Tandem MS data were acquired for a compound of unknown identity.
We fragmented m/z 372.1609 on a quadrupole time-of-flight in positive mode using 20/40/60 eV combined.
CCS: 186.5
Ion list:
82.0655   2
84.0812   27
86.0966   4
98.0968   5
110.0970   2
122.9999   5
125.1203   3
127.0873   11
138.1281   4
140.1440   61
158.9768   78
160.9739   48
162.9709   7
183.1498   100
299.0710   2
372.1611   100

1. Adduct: [M+H]+
2. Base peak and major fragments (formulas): 183.1498 C10H19N2O+; 158.9768 C7H5Cl2+; 140.1440 C9H18N+; 127.0873 C6H11N2O+; 84.0812 C5H10N+
3. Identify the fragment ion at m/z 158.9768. C7H5Cl2+
4. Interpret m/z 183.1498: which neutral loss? C8H9Cl2N
5. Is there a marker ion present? 84.0812 = tetrahydropyridinium (piperidine type)
6. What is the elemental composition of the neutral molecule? C18H27Cl2N3O
7. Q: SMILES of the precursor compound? CC(C)CN1CCC(NC(=O)N(C)Cc2cccc(Cl)c2Cl)CC1
